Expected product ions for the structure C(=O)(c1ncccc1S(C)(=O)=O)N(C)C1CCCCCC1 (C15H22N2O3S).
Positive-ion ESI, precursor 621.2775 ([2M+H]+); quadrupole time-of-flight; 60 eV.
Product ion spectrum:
strong (>30%): 184.006 [C7H6NO3S+] 215.047 [C8H11N2O3S+]
medium (5-30%): 126.001 [C5H4NOS+] 197.038 [C8H9N2O2S+] 215.052
CCS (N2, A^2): 235.2
